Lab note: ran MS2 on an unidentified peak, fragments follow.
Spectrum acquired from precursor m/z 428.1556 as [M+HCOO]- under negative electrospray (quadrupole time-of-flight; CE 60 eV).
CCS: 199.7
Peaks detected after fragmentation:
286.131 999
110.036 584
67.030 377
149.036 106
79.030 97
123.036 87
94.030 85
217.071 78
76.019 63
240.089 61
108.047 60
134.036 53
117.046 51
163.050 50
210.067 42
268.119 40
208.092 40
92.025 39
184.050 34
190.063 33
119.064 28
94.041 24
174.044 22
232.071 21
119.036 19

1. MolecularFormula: C17H20F3N5O2
2. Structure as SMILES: O=C(NCc1cccnc1N1CCOCC1)c1cnn(CCC(F)(F)F)c1
